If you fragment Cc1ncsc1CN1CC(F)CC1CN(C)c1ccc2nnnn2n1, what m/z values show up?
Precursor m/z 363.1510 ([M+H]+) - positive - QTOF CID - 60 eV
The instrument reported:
66.0339   3 C4H4N+ | 68.0495   2 C4H6N+ | 82.0652   2 C5H8N+ | 85.0108   34 | 93.0447   19 | 108.0554   3 | 112.0220   100 C5H6NS+ | 134.0718   5 | 149.0827   2 | 174.1031   6 | 194.1096   4
